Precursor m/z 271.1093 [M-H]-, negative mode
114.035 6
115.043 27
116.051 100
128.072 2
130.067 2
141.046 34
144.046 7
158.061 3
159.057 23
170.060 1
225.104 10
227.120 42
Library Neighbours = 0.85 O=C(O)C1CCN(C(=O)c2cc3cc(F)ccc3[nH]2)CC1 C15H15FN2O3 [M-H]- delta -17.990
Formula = C15H16N2O3
Rdbe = 9
Groups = carboxylic acid; amide; benzene ring; indole; piperidine
Smiles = O=C(O)C1CCN(C(=O)c2cccc3cc[nH]c23)CC1
Instrument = Bruker timsTOF Pro 2
Collision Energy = 40 eV
Ccs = 161.5
